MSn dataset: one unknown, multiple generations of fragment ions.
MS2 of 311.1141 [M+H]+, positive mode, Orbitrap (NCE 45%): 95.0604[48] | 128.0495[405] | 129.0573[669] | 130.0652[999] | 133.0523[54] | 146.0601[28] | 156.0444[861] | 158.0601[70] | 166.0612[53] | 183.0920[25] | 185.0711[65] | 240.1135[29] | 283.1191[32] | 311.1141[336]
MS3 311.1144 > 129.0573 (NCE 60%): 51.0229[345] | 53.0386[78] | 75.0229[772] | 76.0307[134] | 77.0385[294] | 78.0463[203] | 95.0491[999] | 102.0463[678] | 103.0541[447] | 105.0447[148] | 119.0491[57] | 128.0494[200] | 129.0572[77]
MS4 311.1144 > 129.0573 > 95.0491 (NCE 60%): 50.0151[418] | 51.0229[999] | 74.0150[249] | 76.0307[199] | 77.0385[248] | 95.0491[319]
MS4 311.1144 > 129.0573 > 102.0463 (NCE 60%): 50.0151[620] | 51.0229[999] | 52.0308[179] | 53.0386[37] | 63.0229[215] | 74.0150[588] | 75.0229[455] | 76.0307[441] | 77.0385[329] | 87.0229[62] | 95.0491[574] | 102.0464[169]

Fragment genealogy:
C16H15N4O3+ -(C7H8N3O3)-> C9H7N+ -(CHN)-> C8H6+
What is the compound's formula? C16H14N4O3. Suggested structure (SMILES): O=C1NC(=O)N2CCN(C(=O)c3ccnc4ccccc34)CC12.
